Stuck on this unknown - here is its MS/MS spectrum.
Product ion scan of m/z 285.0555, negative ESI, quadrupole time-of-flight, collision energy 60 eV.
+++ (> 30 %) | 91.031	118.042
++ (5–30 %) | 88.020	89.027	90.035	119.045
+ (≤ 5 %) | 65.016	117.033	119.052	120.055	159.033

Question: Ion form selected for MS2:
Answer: [M-H]-
Question: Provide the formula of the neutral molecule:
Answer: C14H11ClN4O
Question: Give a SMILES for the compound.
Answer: Cc1ccc(NC(=O)c2ccc3nncn3c2)cc1Cl
Question: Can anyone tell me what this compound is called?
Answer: N-(3-chloro-4-methylphenyl)-[1,2,4]triazolo[4,3-a]pyridine-6-carboxamide
